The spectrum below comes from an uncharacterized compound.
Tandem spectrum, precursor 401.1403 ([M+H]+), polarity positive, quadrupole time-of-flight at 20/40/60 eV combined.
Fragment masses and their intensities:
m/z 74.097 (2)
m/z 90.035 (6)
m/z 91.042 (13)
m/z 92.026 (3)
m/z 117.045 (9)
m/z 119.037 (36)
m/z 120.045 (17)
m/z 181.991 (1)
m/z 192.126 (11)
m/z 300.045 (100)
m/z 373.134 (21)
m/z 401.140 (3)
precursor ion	C18H21N6O3S+
formula	C18H20N6O3S
groups	amide; aniline nitrogen; sulfonamide; benzene ring
smiles	CCN(CC)C(=O)c1ccc(NS(=O)(=O)c2cccc(-n3cnnn3)c2)cc1
